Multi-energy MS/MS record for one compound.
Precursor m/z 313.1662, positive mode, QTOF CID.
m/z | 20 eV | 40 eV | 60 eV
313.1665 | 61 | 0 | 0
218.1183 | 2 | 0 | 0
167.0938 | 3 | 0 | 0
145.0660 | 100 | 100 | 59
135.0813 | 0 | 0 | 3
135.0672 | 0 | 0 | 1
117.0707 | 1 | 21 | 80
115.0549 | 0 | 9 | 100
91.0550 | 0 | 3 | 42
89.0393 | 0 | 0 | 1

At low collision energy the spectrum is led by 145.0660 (C10H9O+); at high energy, 115.0549 (C9H7+) takes over.
Adduct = [M+H]+
Fragments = 145.0660 C10H9O+, 117.0707 C9H9+, 115.0549 C9H7+, 91.0550 C7H7+
Formula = C17H20N4O2
Smiles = COC1CC(c2ncn[nH]2)N(C(=O)c2ccc3c(c2)CCC3)C1
